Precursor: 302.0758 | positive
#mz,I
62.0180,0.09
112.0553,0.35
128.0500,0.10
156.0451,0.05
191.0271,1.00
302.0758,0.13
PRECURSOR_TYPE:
[M+H]+
Q: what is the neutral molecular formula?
C15H12FN3OS
What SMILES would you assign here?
N(C(=O)c1ncc(F)cc1C)c1ccc2sc(C)nc2c1
Instrument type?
Orbitrap ID-X
Collision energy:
NCE 45
